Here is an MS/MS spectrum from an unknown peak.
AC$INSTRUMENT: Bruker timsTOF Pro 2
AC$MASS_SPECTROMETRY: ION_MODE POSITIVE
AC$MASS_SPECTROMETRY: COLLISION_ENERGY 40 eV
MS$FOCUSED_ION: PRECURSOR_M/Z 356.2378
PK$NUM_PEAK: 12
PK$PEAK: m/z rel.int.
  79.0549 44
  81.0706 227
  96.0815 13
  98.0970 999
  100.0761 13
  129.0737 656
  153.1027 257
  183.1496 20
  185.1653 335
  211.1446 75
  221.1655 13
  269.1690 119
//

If [M+H]+ is correct, the neutral compound is 356.2378 - 1.0073 = 355.2305 Da.
The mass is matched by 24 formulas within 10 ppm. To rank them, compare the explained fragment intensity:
C18H33N3O2S +3.3 ppm, 100%
C11H30FN9OS +7.7 ppm, 89%
C13H31F2N7S -6.9 ppm, 82%
C13H34ClN7S +5.7 ppm, 80%
C11H33N9S2 +1.4 ppm, 79%
Scoring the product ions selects C18H33N3O2S (mass error +3.3 ppm, RDBE 4).
Reading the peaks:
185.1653 C10H21N2O+, loss of C8H13NOS
153.1027 C8H13N2O+, loss of C10H21NOS
129.0737 C7H13S+, loss of C11H21N3O2
98.0970 C6H12N+, loss of C12H22N2O2S
81.0706 C6H9+, loss of C12H25N3O2S
Everything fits CSCC1(CCNC(=O)N2CCCCC2CN2CCOCC2)CC1, a C18H33N3O2S molecule.
